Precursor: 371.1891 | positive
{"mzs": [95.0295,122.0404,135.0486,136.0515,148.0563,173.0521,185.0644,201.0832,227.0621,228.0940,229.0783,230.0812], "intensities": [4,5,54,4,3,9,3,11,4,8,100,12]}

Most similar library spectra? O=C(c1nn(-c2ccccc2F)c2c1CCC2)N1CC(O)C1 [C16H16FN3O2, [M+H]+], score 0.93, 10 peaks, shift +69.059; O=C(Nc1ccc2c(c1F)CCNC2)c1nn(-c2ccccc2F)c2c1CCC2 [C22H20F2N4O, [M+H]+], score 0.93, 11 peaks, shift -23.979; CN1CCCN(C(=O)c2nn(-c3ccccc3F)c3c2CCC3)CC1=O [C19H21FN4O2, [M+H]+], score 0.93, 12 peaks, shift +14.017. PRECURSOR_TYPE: [M+H]+. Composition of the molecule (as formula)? C20H23FN4O2. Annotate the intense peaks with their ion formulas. 229.0783 C13H10FN2O+, 201.0832 C12H10FN2+, 173.0521 C10H6FN2+. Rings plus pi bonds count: 11. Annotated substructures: amide, lactam, benzene ring, pyrazole, aryl fluoride. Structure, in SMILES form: CCN1CCCN(C(=O)c2nn(-c3ccccc3F)c3c2CCC3)CC1=O. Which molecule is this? 1-ethyl-4-[1-(2-fluorophenyl)-1H,4H,5H,6H-cyclopenta[c]pyrazole-3-carbonyl]-1,4-diazepan-2-one. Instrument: Bruker timsTOF Pro 2. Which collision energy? 60 eV. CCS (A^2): 186.1.
